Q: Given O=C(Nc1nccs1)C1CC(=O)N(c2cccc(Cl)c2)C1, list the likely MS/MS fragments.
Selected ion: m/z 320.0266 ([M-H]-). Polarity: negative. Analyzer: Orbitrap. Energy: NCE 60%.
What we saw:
ProductMz = 181.0068 99.0016 41.9980 153.0119 123.0193 180.0213 83.9907 148.0270 208.0161 149.0349 65.0139 126.0109 96.0085 147.0192 138.0011 262.0378 165.9834 97.9939 71.9907 50.0030
Relative = 100 73 59 43 42 41 29 28 21 18 16 15 14 12 10 10 9 8 7 7
annotation = - [C3H3N2S-] [CNO-] [C8H6ClO-] - [C9H7ClNO-] [C3H2NS-] - - - - [C6H5ClN-] [C4H2NO2-] - - - - [C3H2N2S-] - [C3N-]
